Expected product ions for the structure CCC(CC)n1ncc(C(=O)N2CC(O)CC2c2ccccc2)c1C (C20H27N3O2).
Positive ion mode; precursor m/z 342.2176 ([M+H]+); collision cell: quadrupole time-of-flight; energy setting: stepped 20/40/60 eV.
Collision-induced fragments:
+++ (>30%) at m/z 109.040 / 179.119 / 272.140 / 342.218.
++ (5-30%) at m/z 129.070 / 146.098.
+ (<5%) at m/z 82.030 / 105.071.
